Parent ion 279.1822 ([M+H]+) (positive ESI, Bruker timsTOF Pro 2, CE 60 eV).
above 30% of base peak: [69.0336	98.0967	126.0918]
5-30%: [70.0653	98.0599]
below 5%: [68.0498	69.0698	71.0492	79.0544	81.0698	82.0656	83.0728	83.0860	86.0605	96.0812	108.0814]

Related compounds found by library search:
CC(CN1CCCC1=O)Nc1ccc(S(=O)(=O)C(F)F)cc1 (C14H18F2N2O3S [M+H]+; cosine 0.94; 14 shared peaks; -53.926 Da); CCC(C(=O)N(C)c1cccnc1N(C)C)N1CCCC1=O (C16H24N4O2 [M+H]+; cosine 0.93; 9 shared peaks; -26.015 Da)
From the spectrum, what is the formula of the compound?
C14H22N4O2
Can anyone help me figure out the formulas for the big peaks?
126.0918 C7H12NO+; 98.0967 C6H12N+; 98.0599 C5H8NO+; 96.0812 C6H10N+; 81.0698 C6H9+; 70.0653 C4H8N+; 69.0336 C4H5O+
Propose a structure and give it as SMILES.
CCc1[nH]nc(NC(=O)C(CC)N2CCCC2=O)c1C
Title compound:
N-(5-ethyl-4-methyl-1H-pyrazol-3-yl)-2-(2-oxopyrrolidin-1-yl)butanamide
